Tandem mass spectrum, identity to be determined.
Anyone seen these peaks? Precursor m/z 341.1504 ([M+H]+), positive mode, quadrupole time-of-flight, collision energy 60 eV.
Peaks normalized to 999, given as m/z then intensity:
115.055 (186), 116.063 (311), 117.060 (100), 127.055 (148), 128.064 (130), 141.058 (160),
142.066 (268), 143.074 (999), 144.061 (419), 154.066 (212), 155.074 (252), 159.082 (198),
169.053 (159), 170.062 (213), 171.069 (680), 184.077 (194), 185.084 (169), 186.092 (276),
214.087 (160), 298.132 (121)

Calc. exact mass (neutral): 340.1423
Any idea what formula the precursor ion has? C19H21N2O4+
Key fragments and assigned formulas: 186.092 C12H12NO+; 171.069 C11H9NO+; 155.074 C11H9N+; 143.074 C10H9N+; 142.066 C10H8N+
Can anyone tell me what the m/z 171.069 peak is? C11H9NO+
Fragment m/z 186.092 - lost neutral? C7H9NO3
Which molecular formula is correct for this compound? C19H20N2O4
Calculate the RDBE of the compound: 11
Detected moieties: carboxylic acid, amide, methoxy, benzene ring, pyridine, pyrrolidine
Enter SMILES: COc1ccc(-c2cncc(C(=O)N3CCC(C)(C(=O)O)C3)c2)cc1
Any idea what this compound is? 1-[5-(4-methoxyphenyl)pyridine-3-carbonyl]-3-methylpyrrolidine-3-carboxylic acid
